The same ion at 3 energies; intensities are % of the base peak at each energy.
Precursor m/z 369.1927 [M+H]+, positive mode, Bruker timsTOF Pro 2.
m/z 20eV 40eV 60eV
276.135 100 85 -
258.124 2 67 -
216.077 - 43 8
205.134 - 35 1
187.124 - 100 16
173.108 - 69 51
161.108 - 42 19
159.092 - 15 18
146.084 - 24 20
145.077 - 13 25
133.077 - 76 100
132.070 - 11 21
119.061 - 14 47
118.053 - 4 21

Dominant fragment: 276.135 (C14H18N3O3+) at low energy, 133.077 (C8H9N2+) at high energy.
Determine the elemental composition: C20H24N4O3. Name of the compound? 3-(2-{[2-(4-hydroxypiperidin-1-yl)phenyl]amino}acetyl)-1-phenylurea. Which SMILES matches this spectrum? O=C(CNc1ccccc1N1CCC(O)CC1)NC(=O)Nc1ccccc1.
